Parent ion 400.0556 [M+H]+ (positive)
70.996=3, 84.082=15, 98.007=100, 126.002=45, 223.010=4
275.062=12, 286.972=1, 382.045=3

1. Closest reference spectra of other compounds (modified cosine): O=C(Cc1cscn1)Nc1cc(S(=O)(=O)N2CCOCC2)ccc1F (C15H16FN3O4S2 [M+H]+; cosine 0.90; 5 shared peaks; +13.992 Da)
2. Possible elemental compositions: C16H18ClN3O3S2 (+1.3 ppm), C13H22Cl2F3NOS2 (+2.8 ppm), C24H8F3NO2 (-6.0 ppm), C18H16ClF2NO3S (-6.1 ppm); 216 CHNOPSFCl formulas within 10 ppm
3. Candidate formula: C16H18ClN3O3S2
4. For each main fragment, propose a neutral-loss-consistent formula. 126.002 C5H4NOS+, 98.007 C4H4NS+, 84.082 C5H10N+
5. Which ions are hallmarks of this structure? 84.082 = tetrahydropyridinium (piperidine type)
6. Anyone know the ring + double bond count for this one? 9
7. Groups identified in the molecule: amide, sulfonamide, benzene ring, piperidine, thiazole, aryl chloride
8. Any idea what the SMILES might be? O=C(Cc1cscn1)Nc1ccc(Cl)c(S(=O)(=O)N2CCCCC2)c1
9. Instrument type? Bruker timsTOF Pro 2
10. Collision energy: 40 eV
11. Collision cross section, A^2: 188.6
